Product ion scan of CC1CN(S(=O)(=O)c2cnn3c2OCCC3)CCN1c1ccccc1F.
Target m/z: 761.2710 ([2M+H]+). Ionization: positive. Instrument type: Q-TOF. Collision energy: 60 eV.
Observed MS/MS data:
+++ (above 30% of base peak): [193.1137 [C11H14FN2+]]
++ (5-30%): [187.0173 [C6H7N2O3S+]]
Ion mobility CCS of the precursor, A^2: 267.0
